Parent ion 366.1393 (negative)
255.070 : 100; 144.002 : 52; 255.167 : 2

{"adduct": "[M-H]-", "formula": "C18H23ClFN3O2", "precursor_ion": "C18H22ClFN3O2-", "smiles": "O=C(Nc1ccc(F)c(Cl)c1)C1CCCN(C(=O)NC2CCCC2)C1", "instrument": "Bruker timsTOF Pro 2", "collision_energy": "40 eV", "ccs": "183.6"}
